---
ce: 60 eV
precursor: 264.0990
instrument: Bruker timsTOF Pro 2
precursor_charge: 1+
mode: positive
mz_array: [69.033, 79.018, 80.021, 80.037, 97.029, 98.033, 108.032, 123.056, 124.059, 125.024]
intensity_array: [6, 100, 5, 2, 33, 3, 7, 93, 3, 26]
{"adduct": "[M+H]+", "formula": "C12H13N3O4", "fragments": "125.024 C6H5O3+; 123.056 C6H7N2O+; 108.032 C5H4N2O+; 97.029 C5H5O2+; 79.018 C5H3O+; 69.033 C4H5O+", "smiles": "CCc1cc(C(=O)NCc2ccc(C(=O)O)o2)n[nH]1"}
